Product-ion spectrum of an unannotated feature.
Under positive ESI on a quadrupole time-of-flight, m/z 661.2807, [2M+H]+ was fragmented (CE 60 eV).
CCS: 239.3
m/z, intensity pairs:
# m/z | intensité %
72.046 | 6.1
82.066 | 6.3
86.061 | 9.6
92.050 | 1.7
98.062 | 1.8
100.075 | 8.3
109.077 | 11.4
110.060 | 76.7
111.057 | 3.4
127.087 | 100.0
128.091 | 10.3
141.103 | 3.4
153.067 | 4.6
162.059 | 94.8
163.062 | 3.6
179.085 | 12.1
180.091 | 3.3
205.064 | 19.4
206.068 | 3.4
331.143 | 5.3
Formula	C13H22N4O4S
Smiles	CCc1noc(C)c1NC(=O)NC1CCCN(S(C)(=O)=O)C1
Name	3-(3-ethyl-5-methyl-1,2-oxazol-4-yl)-1-(1-methanesulfonylpiperidin-3-yl)urea
